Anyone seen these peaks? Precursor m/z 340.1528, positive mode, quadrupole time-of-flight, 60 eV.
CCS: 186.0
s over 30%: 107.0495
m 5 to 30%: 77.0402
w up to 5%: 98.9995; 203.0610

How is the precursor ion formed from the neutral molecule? [M+Na]+. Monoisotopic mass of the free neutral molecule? 317.1627. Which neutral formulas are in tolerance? C18H23NO4 (+2.7 ppm), C8H24FN7O3S (-3.0 ppm), C12H25F2NO6 (-4.5 ppm), C12H24N5O3P (+6.0 ppm); 25 CHNOPSFCl formulas within 10 ppm. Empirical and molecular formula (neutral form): C18H23NO4. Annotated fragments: 107.0495 C7H7O+; 77.0402 C6H5+. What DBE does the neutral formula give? 8. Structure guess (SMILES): O=C(O)C1(C(=O)NCc2ccc(OC3CCCCC3)cc2)CC1.
